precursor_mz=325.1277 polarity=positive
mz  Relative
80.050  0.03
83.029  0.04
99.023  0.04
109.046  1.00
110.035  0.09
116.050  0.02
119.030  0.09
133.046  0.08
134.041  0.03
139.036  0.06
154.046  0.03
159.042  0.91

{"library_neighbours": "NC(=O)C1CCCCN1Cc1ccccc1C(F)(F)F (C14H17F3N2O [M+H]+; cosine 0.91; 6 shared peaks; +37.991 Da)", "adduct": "[M+H]+", "formula": "C15H15F3N4O", "groups": "amide, benzene ring, trifluoromethyl", "name": "N-cyclopropyl-5-methyl-N-{[2-(trifluoromethyl)phenyl]methyl}-2H-1,2,3-triazole-4-carboxamide", "smiles": "Cc1n[nH]nc1C(=O)N(Cc1ccccc1C(F)(F)F)C1CC1", "instrument": "Bruker timsTOF Pro 2", "collision_energy": "60 eV"}
